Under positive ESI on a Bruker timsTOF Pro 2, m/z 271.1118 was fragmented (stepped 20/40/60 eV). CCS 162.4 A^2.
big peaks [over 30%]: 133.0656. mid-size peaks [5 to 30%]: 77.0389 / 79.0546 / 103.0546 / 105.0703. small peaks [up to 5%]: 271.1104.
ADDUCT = [M+H]+
FORMULA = C12H18N2O3S
SMILES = CCc1ccc(C(=O)NCCNS(C)(=O)=O)cc1
